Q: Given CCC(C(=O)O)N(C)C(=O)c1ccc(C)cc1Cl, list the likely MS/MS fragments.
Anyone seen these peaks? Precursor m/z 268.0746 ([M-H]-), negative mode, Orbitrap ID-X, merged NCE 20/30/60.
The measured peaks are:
[268.0737,100%] = C13H15ClNO3-; [125.0158,36%] = C7H6Cl-; [188.1076,13%] = C12H14NO-; [224.0839,3%] = C12H15ClNO-; [182.0373,2%] = C9H9ClNO-; [222.0688,2%] = C12H13ClNO-
